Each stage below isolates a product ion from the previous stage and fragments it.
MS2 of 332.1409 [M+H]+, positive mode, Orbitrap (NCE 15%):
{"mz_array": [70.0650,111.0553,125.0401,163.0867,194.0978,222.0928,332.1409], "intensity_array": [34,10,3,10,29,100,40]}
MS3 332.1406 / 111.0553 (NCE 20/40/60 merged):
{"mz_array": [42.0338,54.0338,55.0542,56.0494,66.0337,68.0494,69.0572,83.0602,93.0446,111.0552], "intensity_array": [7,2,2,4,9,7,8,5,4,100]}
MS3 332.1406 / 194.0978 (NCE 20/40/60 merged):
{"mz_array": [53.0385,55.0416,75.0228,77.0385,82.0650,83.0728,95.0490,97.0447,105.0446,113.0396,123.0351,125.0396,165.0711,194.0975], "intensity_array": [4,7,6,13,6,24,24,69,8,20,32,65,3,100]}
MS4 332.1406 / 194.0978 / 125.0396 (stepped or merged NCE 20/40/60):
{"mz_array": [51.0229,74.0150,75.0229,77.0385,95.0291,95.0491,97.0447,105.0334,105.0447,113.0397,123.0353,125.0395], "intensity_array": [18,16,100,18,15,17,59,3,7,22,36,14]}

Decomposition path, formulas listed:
C17H19FN3O3+, minus C12H12FNO2 gives C5H7N2O+
C17H19FN3O3+, minus C6H6N2O2 gives C11H13FNO+, minus C4H7N gives C7H6FO+
Formula: C17H18FN3O3
Smiles: Cc1ccc(OC2CCN(C(=O)COc3ccccc3F)C2)nn1
